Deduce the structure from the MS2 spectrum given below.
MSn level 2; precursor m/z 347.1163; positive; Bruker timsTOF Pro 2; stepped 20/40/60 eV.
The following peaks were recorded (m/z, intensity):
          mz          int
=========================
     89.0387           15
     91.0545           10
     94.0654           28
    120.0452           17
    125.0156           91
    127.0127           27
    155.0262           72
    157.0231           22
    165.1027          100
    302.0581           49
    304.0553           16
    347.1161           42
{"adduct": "[M+H]+", "neutral_mass": "346.1084", "precursor_ion": "C18H20ClN2O3+", "fragments": "302.0581 C16H13ClNO3+, 165.1027 C9H13N2O+, 155.0262 C8H8ClO+, 125.0156 C7H6Cl+, 94.0654 C6H8N+", "neutral_losses": "C2H7N (dimethylamine or ethylamine) to 302.0581", "formula": "C18H19ClN2O3", "rdbe": "10", "smiles": "CCNC(=O)c1cccc(NC(=O)Cc2cc(Cl)ccc2OC)c1"}
